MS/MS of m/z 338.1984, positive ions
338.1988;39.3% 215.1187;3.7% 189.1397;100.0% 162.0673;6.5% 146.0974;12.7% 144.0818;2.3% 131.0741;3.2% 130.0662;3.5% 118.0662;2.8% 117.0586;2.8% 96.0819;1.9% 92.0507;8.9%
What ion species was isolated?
[M+H]+
Monoisotopic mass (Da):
337.1903
Possible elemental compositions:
C16H24FN5O2 (-0.8 ppm), C19H23N5O (+2.6 ppm), C14H29FN3O3P (-5.7 ppm); 22 CHNOPSFCl formulas within 10 ppm
Neutral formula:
C19H23N5O
So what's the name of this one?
3-[(1-{[3-(1-methyl-1H-pyrazol-4-yl)-1,2-oxazol-5-yl]methyl}piperidin-4-yl)methyl]pyridine
Structural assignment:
Cn1cc(-c2cc(CN3CCC(Cc4cccnc4)CC3)on2)cn1
Instrument:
Bruker timsTOF Pro 2
Collision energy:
stepped 20/40/60 eV
CCS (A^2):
195.0
